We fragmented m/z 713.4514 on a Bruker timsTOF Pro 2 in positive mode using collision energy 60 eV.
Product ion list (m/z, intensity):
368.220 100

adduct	[2M+Na]+
formula	C21H31NO3
fragments	368.220 C21H31NNaO3+
rdbe	7
